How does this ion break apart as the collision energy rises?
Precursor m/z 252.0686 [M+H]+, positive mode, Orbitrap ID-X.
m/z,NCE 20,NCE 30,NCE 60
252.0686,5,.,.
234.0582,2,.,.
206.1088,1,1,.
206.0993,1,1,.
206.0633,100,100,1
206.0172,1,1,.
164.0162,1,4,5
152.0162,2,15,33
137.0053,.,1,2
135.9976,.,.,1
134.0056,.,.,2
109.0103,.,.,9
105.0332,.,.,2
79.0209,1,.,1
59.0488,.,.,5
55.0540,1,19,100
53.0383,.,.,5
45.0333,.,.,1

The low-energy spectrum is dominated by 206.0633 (C11H12NOS+), the high-energy spectrum by 55.0540 (C4H7+).
Question: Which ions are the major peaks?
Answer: 206.0633 C11H12NOS+, 152.0162 C7H6NOS+, 55.0540 C4H7+
Question: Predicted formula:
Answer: C12H13NO3S
Question: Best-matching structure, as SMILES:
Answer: CC(C)C(C(=O)O)n1sc2ccccc2c1=O
